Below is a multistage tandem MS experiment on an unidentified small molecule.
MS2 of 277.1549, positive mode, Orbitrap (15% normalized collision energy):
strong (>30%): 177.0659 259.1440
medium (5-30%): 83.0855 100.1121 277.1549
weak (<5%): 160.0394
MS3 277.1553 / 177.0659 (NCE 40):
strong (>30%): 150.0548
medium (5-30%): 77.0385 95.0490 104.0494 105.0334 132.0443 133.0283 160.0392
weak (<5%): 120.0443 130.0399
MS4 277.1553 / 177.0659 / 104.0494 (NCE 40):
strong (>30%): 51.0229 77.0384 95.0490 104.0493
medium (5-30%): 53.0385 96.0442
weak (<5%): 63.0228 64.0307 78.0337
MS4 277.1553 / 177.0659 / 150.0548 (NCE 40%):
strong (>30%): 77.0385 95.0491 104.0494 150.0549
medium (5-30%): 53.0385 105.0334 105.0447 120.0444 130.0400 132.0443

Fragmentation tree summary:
C15H21N2O3+, minus C6H12O gives C9H9N2O2+, minus C2H3NO2 gives C7H6N+
C15H21N2O3+, minus C6H12O gives C9H9N2O2+, minus CHN gives C8H8NO2+
Adduct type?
[M+H]+
Determine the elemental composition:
C15H20N2O3
Propose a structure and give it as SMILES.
CC(C)(O)C(C)(C)NC(=O)Cc1noc2ccccc12
